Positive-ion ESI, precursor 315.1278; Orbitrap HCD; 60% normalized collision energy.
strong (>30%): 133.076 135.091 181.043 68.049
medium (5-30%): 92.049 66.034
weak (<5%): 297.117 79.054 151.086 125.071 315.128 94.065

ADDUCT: [M+H]+
CANDIDATE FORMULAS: C12H21ClF2N2O3 (-1.1 ppm), C16H18N4OS (+1.2 ppm), C14H25Cl2FO2 (-3.3 ppm), C13H16F6N2 (-4.0 ppm); 21 CHNOPSFCl formulas within 5 ppm
FORMULA: C16H18N4OS
FRAGMENTS: 297.117 C16H17N4S+; 181.043 C8H9N2OS+; 135.091 C8H11N2+; 133.076 C8H9N2+
RDBE: 10
SMILES: c1(C)cc(C(=O)Nc2nc3c(s2)CCCC3)nc(C2CC2)n1
